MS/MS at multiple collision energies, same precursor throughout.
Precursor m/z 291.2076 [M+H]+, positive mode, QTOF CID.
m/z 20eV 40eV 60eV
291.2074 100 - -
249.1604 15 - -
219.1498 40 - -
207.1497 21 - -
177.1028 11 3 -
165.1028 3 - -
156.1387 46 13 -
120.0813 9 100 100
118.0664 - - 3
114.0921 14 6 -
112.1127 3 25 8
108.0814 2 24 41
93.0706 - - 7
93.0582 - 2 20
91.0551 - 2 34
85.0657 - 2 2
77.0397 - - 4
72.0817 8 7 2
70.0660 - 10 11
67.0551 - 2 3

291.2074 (C17H27N2O2+) is most intense at low collision energy but is overtaken by 120.0813 (C8H10N+) at high collision energy.
fragments: 249.1604 C14H21N2O2+; 219.1498 C13H19N2O+; 207.1497 C12H19N2O+; 177.1028 C10H13N2O+; 156.1387 C9H18NO+; 120.0813 C8H10N+; 114.0921 C6H12NO+; 112.1127 C7H14N+
formula: C17H26N2O2
smiles: Cc1ccc(NC(=O)CN(C(C)C)C2CCOCC2)cc1
name: N-(4-methylphenyl)-2-[(oxan-4-yl)(propan-2-yl)amino]acetamide
